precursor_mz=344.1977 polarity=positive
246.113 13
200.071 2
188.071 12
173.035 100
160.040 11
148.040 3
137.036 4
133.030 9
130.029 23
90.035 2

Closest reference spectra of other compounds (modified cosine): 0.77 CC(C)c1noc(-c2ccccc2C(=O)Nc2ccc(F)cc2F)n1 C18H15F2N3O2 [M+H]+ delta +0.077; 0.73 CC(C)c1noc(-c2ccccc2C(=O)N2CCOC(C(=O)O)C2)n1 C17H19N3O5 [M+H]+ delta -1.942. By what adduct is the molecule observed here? [M+H]+. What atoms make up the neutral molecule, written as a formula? C19H25N3O3. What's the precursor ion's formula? C19H26N3O3+. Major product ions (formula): 188.071 C11H10NO2+, 173.035 C9H5N2O2+, 130.029 C8H4NO+. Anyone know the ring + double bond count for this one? 9. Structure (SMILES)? CC1CN(C(=O)c2ccccc2-c2nc(C(C)(C)C)no2)CC(C)O1. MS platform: Bruker timsTOF Pro 2. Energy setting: 40 eV. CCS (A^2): 182.8.
